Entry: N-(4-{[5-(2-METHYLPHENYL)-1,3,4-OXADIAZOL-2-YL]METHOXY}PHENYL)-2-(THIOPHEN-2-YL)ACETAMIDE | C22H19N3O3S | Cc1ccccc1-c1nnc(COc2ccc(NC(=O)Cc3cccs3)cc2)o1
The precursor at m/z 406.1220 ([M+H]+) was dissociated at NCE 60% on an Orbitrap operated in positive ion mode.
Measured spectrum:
(119.0490, 100) [C8H7O+] (97.0104, 23) [C5H5S+] (115.0541, 15) (91.0540, 14) [C7H7+] (174.0788, 13) [C10H10N2O+] (109.0520, 12) [C6H7NO+] (108.0442, 12) [C6H6NO+] (98.0183, 10) [C5H6S+] (135.0314, 8) [C7H5NO2+] (117.0697, 8) (130.0650, 5) (147.0551, 5) [C8H7N2O+]
